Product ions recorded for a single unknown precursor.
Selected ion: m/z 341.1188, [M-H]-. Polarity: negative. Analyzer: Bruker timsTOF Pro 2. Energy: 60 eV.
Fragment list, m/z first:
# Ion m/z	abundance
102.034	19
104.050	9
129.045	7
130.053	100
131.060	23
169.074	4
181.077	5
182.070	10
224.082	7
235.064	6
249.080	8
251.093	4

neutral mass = 342.1263
precursor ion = C16H17N6OS-
fragments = 104.050 C7H6N-; 102.034 C7H4N-
formula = C16H18N6OS
rdbe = 11
groups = amide, benzene ring, thiazole
smiles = n1cc(C)sc1C(C)(C)NC(=O)Cc1ccc(-n2cnnn2)cc1
